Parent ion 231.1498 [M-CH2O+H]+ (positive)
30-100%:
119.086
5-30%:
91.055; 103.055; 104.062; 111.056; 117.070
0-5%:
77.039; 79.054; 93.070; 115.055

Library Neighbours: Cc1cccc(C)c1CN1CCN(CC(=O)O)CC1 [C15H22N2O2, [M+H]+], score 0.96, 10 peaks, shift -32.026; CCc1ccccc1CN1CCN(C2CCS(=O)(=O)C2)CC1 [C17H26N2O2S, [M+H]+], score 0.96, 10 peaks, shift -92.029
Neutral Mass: 260.1525
Formula: C15H20N2O2
Fragments: 119.086 C9H11+; 117.070 C9H9+; 91.055 C7H7+
Groups: amide; lactam; benzene ring
Name: 2-(2-oxopyrrolidin-1-yl)-N-[4-(propan-2-yl)phenyl]acetamide
Smiles: CC(C)c1ccc(NC(=O)CN2CCCC2=O)cc1
Instrument: Bruker timsTOF Pro 2
Collision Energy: 40 eV
Ccs: 151.4
